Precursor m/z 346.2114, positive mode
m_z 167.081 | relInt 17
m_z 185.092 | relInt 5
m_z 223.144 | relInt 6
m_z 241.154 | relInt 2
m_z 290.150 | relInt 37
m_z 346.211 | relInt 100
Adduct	[M+H]+
Formula	C19H27N3O3
Rdbe	8
Smiles	COc1cccc(NC(=O)c2cn(CC(C)C)nc2OCC(C)C)c1
Instrument	Orbitrap ID-X
Collision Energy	NCE 15%
